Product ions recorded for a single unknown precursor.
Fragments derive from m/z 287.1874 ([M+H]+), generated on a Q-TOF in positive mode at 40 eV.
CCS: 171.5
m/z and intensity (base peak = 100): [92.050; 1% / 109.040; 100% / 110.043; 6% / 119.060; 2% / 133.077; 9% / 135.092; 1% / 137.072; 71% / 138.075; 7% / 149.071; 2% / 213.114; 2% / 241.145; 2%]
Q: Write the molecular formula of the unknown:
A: C16H22N4O
Q: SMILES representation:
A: CCN(C)c1ccccc1NC(=O)c1cc(C)nn1CC
